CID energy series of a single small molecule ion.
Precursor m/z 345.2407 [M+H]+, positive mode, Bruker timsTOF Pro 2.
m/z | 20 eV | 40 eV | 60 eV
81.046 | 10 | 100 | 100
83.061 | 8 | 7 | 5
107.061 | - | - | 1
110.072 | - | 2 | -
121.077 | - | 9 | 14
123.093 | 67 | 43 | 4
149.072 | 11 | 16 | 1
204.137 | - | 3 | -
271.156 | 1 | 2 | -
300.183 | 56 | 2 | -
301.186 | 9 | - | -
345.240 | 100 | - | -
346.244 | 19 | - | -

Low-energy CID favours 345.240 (C18H29N6O+), whereas high-energy CID favours 81.046 (C4H5N2+).
{"fragments": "300.183 C16H22N5O+, 149.072 C8H9N2O+, 123.093 C7H11N2+, 121.077 C7H9N2+, 81.046 C4H5N2+", "formula": "C18H28N6O", "smiles": "CCN1C(=O)CC(CNCc2ccnn2C(C)C)C1c1nccn1C"}
